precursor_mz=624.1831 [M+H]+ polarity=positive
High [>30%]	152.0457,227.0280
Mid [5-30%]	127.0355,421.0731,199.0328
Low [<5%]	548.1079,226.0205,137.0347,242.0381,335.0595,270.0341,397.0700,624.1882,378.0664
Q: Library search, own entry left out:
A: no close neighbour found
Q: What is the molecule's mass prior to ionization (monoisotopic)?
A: 623.1762
Q: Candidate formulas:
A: C29H27F2N7O5S (-0.7 ppm), C24H39ClN5O6PS2 (-1.6 ppm), C20H36ClFN5O12P (-2.0 ppm), C38H27FN3O3P (-2.5 ppm), C26H34ClF3N3O7P (-2.7 ppm); 423 CHNOPSFCl formulas within 5 ppm
Q: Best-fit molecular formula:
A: C29H27F2N7O5S
Q: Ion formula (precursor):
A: C29H28F2N7O5S+
Q: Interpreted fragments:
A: 127.0355 C7H5F2+
Q: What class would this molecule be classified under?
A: N-phenylureas
Q: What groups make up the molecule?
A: methoxy; tertiary amine; urea; benzene ring; thiophene; pyrimidine; aryl fluoride
Q: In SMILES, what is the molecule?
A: c1(=O)n(-c2ccc(OC)nn2)c(=O)c2c(CN(C)C)c(-c3ccc(NC(=O)NOC)cc3)sc2n1Cc1c(F)cccc1F
Q: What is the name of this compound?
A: Relugolix
Q: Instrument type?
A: Orbitrap ID-X, MSn scans merged into one pseudo-MS2
Q: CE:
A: stepped or merged NCE 20/30/40/60
